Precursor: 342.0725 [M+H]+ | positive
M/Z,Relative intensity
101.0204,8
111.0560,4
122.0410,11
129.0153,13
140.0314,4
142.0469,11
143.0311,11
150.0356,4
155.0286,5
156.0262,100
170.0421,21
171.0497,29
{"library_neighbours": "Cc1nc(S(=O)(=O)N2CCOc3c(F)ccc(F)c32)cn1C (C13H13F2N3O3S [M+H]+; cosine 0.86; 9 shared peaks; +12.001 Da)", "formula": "C14H13F2N3O3S", "fragments": "170.0421 C8H6F2NO+, 156.0262 C7H4F2NO+, 129.0153 C6H3F2O+", "smiles": "O=S(=O)(c1cnc2n1CCC2)N1CCOc2c1ccc(F)c2F", "instrument": "Bruker timsTOF Pro 2", "collision_energy": "60 eV", "ccs": "168.8"}
